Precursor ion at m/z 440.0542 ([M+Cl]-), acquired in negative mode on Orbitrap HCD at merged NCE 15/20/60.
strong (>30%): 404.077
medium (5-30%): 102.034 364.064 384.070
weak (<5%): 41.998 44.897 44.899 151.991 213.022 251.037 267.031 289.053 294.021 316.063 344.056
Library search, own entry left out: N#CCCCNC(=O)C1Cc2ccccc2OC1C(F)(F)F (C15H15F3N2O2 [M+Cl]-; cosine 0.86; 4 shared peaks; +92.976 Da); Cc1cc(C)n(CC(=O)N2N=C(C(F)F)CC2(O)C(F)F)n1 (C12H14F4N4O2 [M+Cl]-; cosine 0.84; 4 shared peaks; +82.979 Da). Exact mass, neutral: 405.0856. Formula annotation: C20H15ClF3N3O. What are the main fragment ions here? 404.077 C20H14ClF3N3O-, 384.070 C20H13ClF2N3O-, 364.064 C20H12ClFN3O-, 251.037 C15H8ClN2-, 102.034 C7H4N-. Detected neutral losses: ClH (hydrogen chloride) to 404.077. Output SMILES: N#Cc1ccc(C2(C3CC3)c3cc(Cl)ccc3NC(=O)N2CC(F)(F)F)cc1.
